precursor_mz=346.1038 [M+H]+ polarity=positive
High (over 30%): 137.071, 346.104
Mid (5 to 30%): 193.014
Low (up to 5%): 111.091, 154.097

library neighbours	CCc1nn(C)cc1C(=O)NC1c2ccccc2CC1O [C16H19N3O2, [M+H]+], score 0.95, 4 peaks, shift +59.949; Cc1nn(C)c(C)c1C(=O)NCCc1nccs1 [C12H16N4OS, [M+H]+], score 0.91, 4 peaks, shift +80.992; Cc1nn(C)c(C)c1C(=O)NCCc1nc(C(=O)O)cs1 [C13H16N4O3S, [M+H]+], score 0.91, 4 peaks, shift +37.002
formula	C17H19N3OS2
smiles	Cc1nn(C)c(C)c1C(=O)NCCc1ccc(-c2cccs2)s1
instrument	Orbitrap ID-X
collision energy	20% (normalized)
